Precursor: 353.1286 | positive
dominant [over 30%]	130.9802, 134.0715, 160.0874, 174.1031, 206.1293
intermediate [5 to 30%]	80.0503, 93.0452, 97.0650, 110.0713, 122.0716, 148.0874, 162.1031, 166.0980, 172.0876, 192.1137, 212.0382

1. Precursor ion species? [M+H]+
2. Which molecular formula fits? C15H20N4O4S
3. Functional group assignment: methoxy; sulfonamide; pyrrolidine; furan; pyrimidine
4. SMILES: COC1CC(CNS(=O)(=O)c2ccco2)N(c2cc(C)ncn2)C1
5. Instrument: Bruker timsTOF Pro 2
6. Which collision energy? 40 eV
7. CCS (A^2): 178.9
